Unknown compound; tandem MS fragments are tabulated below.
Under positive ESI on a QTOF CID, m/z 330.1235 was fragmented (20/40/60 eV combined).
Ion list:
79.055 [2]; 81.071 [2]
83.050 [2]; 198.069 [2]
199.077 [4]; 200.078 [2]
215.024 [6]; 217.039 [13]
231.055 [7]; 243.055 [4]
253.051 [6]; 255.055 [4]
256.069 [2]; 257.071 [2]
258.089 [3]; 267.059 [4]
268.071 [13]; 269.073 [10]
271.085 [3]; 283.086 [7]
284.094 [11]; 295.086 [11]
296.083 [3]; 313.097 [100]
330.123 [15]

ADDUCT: [M+H]+
PRECURSOR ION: C15H16F4N3O+
FRAGMENTS: 313.097 C15H13F4N2O+; 295.086 C15H11F4N2+; 284.094 C14H12F4N2+; 283.086 C14H11F4N2+; 268.071 C12H9F3N3O+; 255.055 C12H7F4N2+; 253.051 C13H7F4N+; 243.055 C11H7F4N2+
FORMULA: C15H15F4N3O
RDBE: 8
SMILES: N#Cc1cc(F)c(C(F)(F)F)cc1N1CCCC(CC(N)=O)C1
NAME: 2-{1-[2-cyano-4-fluoro-5-(trifluoromethyl)phenyl]piperidin-3-yl}acetamide
